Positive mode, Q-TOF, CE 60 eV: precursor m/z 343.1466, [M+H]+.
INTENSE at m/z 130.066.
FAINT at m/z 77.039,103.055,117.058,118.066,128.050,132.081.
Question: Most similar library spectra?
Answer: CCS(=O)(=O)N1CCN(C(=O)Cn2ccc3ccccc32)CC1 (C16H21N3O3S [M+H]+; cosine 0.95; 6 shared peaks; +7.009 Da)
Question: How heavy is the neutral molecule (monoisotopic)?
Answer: 342.1380
Question: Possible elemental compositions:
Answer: C19H19FN2O3 (+4.0 ppm), C10H23ClN6O5 (-7.4 ppm), C24H19FO (-7.8 ppm); 66 CHNOPSFCl formulas within 10 ppm
Question: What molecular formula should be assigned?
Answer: C19H19FN2O3
Question: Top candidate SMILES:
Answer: CC(=O)N1CC(CCC(=O)Nc2cccc(O)c2F)c2ccccc21
Question: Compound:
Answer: 3-(1-acetyl-2,3-dihydro-1H-indol-3-yl)-N-(2-fluoro-3-hydroxyphenyl)propanamide
